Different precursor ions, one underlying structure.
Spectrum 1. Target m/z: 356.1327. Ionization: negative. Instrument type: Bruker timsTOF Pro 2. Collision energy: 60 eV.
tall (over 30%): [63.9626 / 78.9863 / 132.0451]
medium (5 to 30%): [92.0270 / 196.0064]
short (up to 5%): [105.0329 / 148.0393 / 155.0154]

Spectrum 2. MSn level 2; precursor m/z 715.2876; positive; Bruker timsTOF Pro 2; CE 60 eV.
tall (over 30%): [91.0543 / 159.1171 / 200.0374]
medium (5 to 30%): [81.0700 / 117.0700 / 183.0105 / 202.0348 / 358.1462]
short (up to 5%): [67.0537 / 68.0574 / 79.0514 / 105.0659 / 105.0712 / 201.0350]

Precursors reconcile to 357.1400 from 356.1327 as [M-H]-; 357.1402 from 715.2876 as [2M+H]+.
Question: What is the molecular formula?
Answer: C20H23NO3S
Question: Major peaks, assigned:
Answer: from the [M-H]- precursor, 196.0064 C8H6NO3S-; 132.0451 C8H6NO-; 78.9863 CH3O2S-; 63.9626 O2S-
Question: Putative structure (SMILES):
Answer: CS(=O)(=O)c1cccc(C(=O)NCC2(c3ccccc3)CCCC2)c1
